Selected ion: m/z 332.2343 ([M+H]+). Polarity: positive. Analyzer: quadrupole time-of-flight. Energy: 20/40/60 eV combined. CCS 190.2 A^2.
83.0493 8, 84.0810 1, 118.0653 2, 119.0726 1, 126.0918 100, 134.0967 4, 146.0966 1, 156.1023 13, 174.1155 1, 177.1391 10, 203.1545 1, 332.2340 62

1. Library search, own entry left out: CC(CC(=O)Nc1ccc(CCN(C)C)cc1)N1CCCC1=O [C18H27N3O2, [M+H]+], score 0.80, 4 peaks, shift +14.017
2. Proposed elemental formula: C19H29N3O2
3. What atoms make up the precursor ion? C19H30N3O2+
4. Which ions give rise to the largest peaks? 177.1391 C11H17N2+, 156.1023 C8H14NO2+, 134.0967 C9H12N+, 126.0918 C7H12NO+, 83.0493 C5H7O+
5. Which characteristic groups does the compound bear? amide, tertiary amine, aniline nitrogen, benzene ring, piperazine
6. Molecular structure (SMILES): CCC1(C(=O)NCCN2CCN(c3cccc(C)c3)CC2)COC1
